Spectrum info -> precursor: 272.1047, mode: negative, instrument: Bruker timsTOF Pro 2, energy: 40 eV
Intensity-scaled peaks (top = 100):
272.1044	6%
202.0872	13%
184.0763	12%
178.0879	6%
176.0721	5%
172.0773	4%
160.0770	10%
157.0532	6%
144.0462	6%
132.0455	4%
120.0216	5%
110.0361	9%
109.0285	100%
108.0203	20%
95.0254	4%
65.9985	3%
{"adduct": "[M-H]-", "formula": "C14H15N3O3", "precursor_ion": "C14H14N3O3-", "fragments": "178.0879 C10H12NO2-; 176.0721 C10H10NO2-; 160.0770 C10H10NO-; 144.0462 C9H6NO-; 110.0361 C4H4N3O-; 109.0285 C6H5O2-; 108.0203 C4H2N3O-; 95.0254 C4H3N2O-", "groups": "benzene ring, pyrimidine", "smiles": "C1CCOc2ccc(CNc3cc(O)ncn3)cc2O1"}
